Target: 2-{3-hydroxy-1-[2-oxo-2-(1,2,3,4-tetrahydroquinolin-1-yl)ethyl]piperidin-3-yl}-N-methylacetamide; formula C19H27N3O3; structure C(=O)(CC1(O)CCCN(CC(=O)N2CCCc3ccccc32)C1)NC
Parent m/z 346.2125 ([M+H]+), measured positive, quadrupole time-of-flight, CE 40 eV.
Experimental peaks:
strong (>30%): 136.076 [C8H10NO+] 167.118 [C9H15N2O+] 185.129 [C9H17N2O2+]
medium (5-30%): 96.081 [C6H10N+] 108.081 [C7H10N+] 110.097 [C7H12N+] 112.076 [C6H10NO+] 124.076 [C7H10NO+] 138.092 [C8H12NO+] 142.087 [C7H12NO2+] 155.119 [C8H15N2O+] 269.165 [C17H21N2O+]
weak (<5%): 81.070 [C6H9+] 82.066 [C5H8N+] 134.097 [C9H12N+]
CCS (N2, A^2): 186.5
